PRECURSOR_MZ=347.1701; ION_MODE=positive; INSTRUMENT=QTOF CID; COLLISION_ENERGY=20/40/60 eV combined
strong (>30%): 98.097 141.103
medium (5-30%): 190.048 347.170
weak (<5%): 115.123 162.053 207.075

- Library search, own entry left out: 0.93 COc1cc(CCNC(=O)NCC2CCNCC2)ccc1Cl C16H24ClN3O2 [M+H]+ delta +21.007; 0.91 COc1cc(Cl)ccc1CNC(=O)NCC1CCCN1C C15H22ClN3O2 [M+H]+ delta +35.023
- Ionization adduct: [M+H]+
- Suggest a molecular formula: C15H21F3N4O2
- Fragment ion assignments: 207.075 C8H10F3N2O+; 190.048 C8H7F3NO+; 141.103 C7H13N2O+; 98.097 C6H12N+
- Give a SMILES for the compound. O=C(NCc1ccc(OCC(F)(F)F)nc1)NCC1CCNCC1
